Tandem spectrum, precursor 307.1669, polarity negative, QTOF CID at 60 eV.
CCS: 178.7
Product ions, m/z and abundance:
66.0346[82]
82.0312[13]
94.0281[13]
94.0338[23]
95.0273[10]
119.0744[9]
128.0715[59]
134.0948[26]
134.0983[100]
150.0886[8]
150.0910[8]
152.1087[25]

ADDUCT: [M-H]-
NEUTRAL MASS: 308.1736
FORMULA: C16H24N2O4
FRAGMENTS: 152.1087 C9H14NO-; 134.0983 C9H12N-; 128.0715 C6H10NO2-; 82.0312 C4H4NO-; 66.0346 C4H4N-
SMILES: CC1CN(C(=O)CCc2ncc(C(C)(C)C)o2)CC1C(=O)O
